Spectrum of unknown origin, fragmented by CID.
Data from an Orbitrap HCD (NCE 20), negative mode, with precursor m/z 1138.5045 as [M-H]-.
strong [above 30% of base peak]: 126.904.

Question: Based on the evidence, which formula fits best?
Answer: C20H14I6N2O6
Question: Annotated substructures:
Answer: carboxylic acid, amide, benzene ring
Question: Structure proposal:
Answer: O=C(CCCCC(=O)Nc1c(I)cc(I)c(C(=O)O)c1I)Nc1c(I)cc(I)c(C(=O)O)c1I
Question: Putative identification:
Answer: Iodipamide
